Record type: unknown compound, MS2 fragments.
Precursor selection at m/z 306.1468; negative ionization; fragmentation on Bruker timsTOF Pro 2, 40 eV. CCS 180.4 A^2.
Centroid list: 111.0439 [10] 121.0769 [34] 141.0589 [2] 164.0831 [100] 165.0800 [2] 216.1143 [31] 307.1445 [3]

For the [M-H]- case the neutral comes to 306.1468 + 1.0073 = 307.1541 Da.
Accurate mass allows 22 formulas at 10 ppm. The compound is C15H21N3O4 (+2.8 ppm, 7 rings plus double bonds).
What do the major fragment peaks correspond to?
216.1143 C12H14N3O-, loss of C3H6O3
164.0831 C8H10N3O-, loss of C7H10O3
121.0769 C7H9N2-, loss of C8H11NO4
111.0439 C6H7O2-, loss of C9H13N3O2
Substructures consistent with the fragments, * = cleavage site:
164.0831 *NC(=O)c1cc(C2CC2)n(C)n1
121.0769 *c1cc(C2CC2)n(C)n1
Hence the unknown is Cn1nc(C(=O)NC2(CC(=O)O)CCOCC2)cc1C1CC1, corresponding to C15H21N3O4.
